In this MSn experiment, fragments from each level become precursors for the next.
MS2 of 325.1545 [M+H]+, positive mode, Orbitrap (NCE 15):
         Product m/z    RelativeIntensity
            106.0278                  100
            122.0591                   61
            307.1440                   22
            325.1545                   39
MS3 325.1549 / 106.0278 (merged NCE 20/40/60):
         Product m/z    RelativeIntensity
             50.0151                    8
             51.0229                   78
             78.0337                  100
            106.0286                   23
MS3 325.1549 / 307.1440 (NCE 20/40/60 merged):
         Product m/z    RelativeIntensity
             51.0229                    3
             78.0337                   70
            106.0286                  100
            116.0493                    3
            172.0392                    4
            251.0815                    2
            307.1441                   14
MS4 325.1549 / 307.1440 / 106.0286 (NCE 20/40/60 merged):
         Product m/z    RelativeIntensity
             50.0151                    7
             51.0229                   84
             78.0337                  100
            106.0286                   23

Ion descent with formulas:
C19H21N2O3+, minus C13H17NO2 gives C6H4NO+
C19H21N2O3+, minus H2O gives C19H19N2O2+, minus C13H15NO gives C6H4NO+
Formula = C19H20N2O3
Name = 1-butyl-3-hydroxy-3-[2-oxo-2-(pyridin-3-yl)ethyl]-1,3-dihydro-2H-indol-2-one
Smiles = CCCCN1C(=O)C(O)(CC(=O)c2cccnc2)c2ccccc21
